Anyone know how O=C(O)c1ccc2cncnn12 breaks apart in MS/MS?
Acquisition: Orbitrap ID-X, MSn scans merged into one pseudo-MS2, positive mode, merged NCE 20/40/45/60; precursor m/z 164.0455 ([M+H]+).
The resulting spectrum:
mz | Rel. Int.
164.045 | 1.000
120.056 | 0.517
93.045 | 0.324
118.040 | 0.162
146.035 | 0.143
64.018 | 0.107
66.034 | 0.095
82.029 | 0.075
